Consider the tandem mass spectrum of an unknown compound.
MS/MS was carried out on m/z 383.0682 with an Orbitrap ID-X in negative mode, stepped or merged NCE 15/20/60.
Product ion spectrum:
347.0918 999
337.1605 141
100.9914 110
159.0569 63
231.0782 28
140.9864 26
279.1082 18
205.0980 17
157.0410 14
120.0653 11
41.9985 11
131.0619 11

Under [M+Cl]-, neutral M equals 383.0682 - 34.9694 = 348.0988 Da.
formula_candidates=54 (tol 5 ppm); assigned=C16H17ClN4O3; error=-0.3 ppm; rdbe=10
Proposed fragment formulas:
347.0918 C16H16ClN4O3-, loss of hydrogen chloride (ClH)
159.0569 C9H7N2O-, loss of C7H10Cl2N2O2
100.9914 C3H2ClN2-, loss of C13H15ClN2O3
Note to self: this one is O=C(COC)N1CCc2cc(NC(=O)Cn3cc(Cl)cn3)ccc21, C16H17ClN4O3.
